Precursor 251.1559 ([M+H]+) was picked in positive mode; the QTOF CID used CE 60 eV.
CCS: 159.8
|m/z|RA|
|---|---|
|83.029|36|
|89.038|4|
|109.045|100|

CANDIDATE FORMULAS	C14H19FN2O (+1.9 ppm), C13H24ClFO (-5.4 ppm), C17H18N2 (+6.5 ppm); 9 CHNOPSFCl formulas within 10 ppm
FORMULA	C14H19FN2O
SMILES	CCC(N)C(=O)N(Cc1cccc(F)c1)C1CC1
